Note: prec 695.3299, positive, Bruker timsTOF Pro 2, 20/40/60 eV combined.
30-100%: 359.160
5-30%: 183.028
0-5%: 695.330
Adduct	[2M+Na]+
Neutral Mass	336.1699
Formula	C18H20N6O
Fragments	359.160 C18H20N6NaO+, 183.028 C7H4N4NaO+
Smiles	O=C(Cc1nc2ncccn2n1)N1CCC(Nc2ccccc2)CC1
